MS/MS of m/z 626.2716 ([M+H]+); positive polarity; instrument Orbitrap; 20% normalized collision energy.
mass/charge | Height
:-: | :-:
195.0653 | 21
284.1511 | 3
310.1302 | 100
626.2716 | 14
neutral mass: 625.2649
candidate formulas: C31H37F2N7O3S (-0.5 ppm), C33H35N7O6 (-0.9 ppm), C29H39N9O3S2 (+4.2 ppm); 282 CHNOPSFCl formulas within 5 ppm
formula: C33H35N7O6
smiles: C=CC(=O)Nc1cc(Nc2ncc(C(=O)Nc3cc(NC(=O)c4cc(OC)c(OC)c(OC)c4)ccc3C)c(NC)n2)ccc1C
name: CHMFL-BMX-078
